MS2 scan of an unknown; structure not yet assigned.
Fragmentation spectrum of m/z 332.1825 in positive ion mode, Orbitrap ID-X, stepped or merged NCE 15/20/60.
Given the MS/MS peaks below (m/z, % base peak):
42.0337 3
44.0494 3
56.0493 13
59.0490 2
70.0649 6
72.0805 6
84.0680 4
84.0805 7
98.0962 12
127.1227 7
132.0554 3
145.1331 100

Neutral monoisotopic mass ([M+H]+): 332.1825 - 1.0073 = 331.1752 Da
Formula: C15H21N7O2, -1.4 ppm, RDBE 9 (one of 15 candidates at 5 ppm).
Peak-by-peak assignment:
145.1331 C7H17N2O+, loss of C8H5N5O
127.1227 C7H15N2+, loss of C8H7N5O2
98.0962 C6H12N+, loss of C9H10N6O2
84.0805 C5H10N+, loss of C10H12N6O2
72.0805 C4H10N+, loss of C11H12N6O2
70.0649 C4H8N+, loss of C11H14N6O2
56.0493 C3H6N+, loss of C12H16N6O2
Pieces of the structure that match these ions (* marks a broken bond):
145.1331 *N1CCN(CC(C)O)CC1
127.1227 *C(C)CN1CCN(*)CC1
In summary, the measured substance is CC(O)CN1CCN(C(=O)Nc2ccc(-n3cnnn3)cc2)CC1, of composition C15H21N7O2.
